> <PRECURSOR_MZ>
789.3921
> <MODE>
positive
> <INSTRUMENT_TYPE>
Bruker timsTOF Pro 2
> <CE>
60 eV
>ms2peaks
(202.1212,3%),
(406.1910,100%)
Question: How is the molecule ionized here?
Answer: [2M+Na]+
Question: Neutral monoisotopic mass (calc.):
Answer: 383.2009
Question: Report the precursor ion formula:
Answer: C44H52F2N6NaO4+
Question: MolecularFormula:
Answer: C22H26FN3O2
Question: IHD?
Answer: 11
Question: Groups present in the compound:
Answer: alcohol, urea, benzene ring, indole, aryl fluoride
Question: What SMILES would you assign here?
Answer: c1[nH]c2ccc(F)cc2c1CCNC(=O)NCC(C)(CO)Cc1ccccc1
